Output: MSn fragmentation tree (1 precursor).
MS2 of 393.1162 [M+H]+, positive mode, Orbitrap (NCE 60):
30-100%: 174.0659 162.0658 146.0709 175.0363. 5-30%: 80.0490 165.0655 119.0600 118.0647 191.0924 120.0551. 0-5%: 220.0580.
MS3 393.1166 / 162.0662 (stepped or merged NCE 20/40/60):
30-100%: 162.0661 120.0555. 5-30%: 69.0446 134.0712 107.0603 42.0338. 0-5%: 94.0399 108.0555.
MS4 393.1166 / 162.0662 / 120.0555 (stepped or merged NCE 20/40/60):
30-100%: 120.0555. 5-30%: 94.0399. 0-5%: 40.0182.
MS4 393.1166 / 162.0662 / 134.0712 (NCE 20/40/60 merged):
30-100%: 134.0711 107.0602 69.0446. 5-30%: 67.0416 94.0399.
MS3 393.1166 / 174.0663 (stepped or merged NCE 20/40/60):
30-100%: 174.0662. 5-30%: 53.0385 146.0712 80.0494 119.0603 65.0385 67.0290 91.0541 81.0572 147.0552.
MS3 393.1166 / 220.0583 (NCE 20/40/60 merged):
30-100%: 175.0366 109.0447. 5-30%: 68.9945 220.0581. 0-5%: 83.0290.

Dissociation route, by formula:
C18H16F3N4O3+, minus C10H8F3NO2 gives C8H8N3O+, minus C2H2O gives C6H6N3+
C18H16F3N4O3+, minus C10H8F3NO2 gives C8H8N3O+, minus CO gives C7H8N3+
C18H16F3N4O3+, minus C9H8F3NO2 gives C9H8N3O+
C18H16F3N4O3+, minus C9H7N3O gives C9H9F3NO2+
Question: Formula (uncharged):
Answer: C18H15F3N4O3
Question: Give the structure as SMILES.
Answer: c1cc(OC(F)(F)F)ccc1CC(=O)N1CCc2nc3cc[nH]n3c(=O)c2C1
